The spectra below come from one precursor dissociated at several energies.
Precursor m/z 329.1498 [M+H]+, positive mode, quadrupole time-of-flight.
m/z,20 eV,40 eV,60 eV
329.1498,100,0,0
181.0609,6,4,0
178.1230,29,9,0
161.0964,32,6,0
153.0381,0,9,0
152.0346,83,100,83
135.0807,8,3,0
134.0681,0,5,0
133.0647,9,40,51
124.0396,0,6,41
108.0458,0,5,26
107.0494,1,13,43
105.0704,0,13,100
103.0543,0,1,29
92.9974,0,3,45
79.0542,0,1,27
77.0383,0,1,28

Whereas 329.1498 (C18H21N2O4+) is the most intense fragment under gentle conditions, 105.0704 (C8H9+) prevails under harsh ones.
State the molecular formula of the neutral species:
C18H20N2O4
Structure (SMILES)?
CCOc1ccc(C2CC2NC(=O)c2c[nH]c(=O)cc2OC)cc1
